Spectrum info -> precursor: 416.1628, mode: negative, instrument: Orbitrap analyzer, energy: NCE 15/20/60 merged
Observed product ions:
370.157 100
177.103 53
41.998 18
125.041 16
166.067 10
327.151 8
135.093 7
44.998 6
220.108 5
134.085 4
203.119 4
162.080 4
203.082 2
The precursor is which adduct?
[M+HCOO]-
Exact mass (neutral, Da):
371.1645
Formula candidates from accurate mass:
C20H22FN3O3 (+0.2 ppm), C17H29ClF3NS (-4.1 ppm), C13H19F2N9O2 (+4.4 ppm); 37 CHNOPSFCl formulas within 5 ppm
So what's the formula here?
C20H22FN3O3
What's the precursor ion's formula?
C21H23FN3O5-
Main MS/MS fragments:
370.157 C20H21FN3O3-, 327.151 C19H20FN2O2-, 220.108 C11H14N3O2-, 177.103 C10H13N2O-, 135.093 C8H11N2-, 134.085 C8H10N2-, 125.041 C7H6FO-, 41.998 CNO-
Losses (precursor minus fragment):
CH2O2 (formic acid from the adduct) to 370.157
Informative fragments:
41.998 = cyanate
Top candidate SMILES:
CC(=O)Nc1c(C)cc(NC(=O)NC2COc3ccc(F)cc3C2)cc1C
